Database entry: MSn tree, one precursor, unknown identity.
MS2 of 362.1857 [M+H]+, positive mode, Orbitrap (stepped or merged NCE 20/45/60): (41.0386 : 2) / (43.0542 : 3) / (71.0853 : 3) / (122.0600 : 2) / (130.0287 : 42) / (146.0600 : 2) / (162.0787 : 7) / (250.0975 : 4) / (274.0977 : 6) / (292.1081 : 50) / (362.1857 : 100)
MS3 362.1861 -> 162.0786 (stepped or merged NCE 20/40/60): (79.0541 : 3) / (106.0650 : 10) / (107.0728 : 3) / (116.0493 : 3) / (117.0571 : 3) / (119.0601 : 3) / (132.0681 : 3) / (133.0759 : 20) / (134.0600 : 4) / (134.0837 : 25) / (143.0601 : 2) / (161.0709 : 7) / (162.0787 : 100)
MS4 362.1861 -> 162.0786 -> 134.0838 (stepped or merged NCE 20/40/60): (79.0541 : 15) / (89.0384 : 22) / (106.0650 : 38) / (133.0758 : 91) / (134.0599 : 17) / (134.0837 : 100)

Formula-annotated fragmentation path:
C22H24N3O2+ -(C13H14NO)-> C9H10N2O+ -(CO)-> C8H10N2+
{"formula": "C22H23N3O2", "smiles": "c1cc(C(=O)Nc2ccc3c(c2)CCC(=O)N3CCC(C)C)ccc1C#N"}
